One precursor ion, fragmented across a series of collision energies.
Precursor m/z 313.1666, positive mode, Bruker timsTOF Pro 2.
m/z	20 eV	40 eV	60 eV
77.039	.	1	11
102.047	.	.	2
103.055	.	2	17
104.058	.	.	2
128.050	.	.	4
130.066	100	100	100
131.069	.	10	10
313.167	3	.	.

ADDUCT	[M+H]+
FRAGMENTS	130.066 C9H8N+, 77.039 C6H5+
FORMULA	C17H20N4O2
SMILES	Cc1noc(C2CCC(CNCc3cccc4[nH]ccc34)O2)n1
